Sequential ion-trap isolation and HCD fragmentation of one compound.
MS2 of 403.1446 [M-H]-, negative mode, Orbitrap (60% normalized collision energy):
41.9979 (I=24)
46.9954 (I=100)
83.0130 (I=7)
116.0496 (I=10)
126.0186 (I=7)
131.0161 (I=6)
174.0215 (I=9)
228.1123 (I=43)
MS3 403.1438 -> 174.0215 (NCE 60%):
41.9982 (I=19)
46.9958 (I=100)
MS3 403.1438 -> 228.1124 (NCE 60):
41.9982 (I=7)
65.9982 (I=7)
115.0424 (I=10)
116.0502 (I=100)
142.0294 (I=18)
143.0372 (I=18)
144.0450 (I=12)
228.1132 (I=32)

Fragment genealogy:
C19H23N4O4S- -(C6H9NO3S)-> C13H14N3O-
1. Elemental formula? C19H24N4O4S
2. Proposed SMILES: [nH]1cc(C(=O)N2CCN(C(=O)NC(CCSC)C(=O)O)CC2)c2ccccc12
